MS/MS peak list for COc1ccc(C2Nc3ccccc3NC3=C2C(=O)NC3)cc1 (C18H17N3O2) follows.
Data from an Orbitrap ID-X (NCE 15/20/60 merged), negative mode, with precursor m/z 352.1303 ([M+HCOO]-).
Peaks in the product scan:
41.9980 (Intensität 13) CNO-
44.9977 (Intensität 4)
117.0455 (Intensität 9) C7H5N2-
119.0499 (Intensität 3) C8H7O-
142.0406 (Intensität 2) C8H4N3-
144.0564 (Intensität 7) C8H6N3-
176.0714 (Intensität 2)
198.0670 (Intensität 4) C11H8N3O-
233.0721 (Intensität 15) C15H9N2O-
234.0800 (Intensität 4) C15H10N2O-
247.0877 (Intensität 3) C16H11N2O-
290.0940 (Intensität 3) C17H12N3O2-
306.1249 (Intensität 100) C18H16N3O2-
